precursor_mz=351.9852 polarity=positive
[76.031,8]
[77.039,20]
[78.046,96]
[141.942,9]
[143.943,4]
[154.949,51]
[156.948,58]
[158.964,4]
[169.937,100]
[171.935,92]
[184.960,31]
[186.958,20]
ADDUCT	[M+H]+
FORMULA	C11H14BrNO5S
FRAGMENTS	184.960 C7H6BrO+; 169.937 C6H3BrO+; 154.949 C6H4Br+; 141.942 C5H3Br+; 78.046 C6H6+; 77.039 C6H5+; 76.031 C6H4+
DIAGNOSTIC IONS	77.039 = phenyl
GROUPS	carboxylic acid; methoxy; sulfonamide; benzene ring; aryl bromide
SMILES	COc1cc(Br)cc(S(=O)(=O)N(C)CCC(=O)O)c1
INSTRUMENT	Bruker timsTOF Pro 2
COLLISION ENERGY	60 eV
CCS	165.4
